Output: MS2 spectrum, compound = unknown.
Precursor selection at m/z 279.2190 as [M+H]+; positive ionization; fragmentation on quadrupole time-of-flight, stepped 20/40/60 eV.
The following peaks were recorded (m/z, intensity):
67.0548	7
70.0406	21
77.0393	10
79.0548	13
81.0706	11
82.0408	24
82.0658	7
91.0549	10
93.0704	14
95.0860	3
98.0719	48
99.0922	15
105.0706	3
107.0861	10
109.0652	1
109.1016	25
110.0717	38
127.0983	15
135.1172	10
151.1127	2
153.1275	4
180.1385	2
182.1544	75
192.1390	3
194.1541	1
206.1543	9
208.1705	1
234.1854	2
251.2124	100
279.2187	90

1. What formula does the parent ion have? C15H27N4O+
2. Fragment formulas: 182.1544 C11H20NO+, 110.0717 C5H8N3+, 98.0719 C4H8N3+
3. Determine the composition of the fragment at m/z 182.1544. C11H20NO+
4. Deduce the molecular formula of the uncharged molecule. C15H26N4O
5. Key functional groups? secondary amine
6. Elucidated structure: CCn1nncc1CNC1CCC2(CCOCC2)CC1
